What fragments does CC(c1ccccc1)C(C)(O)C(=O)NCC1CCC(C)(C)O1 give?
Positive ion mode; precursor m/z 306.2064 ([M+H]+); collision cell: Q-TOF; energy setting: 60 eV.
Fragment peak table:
>30%: 95.0862,91.0549. 5-30%: 131.0860,129.0706,116.0619,115.0549,105.0705,93.0706,79.0550,77.0392,69.0707,67.0551. <5%: 149.0958,103.0551,65.0394.
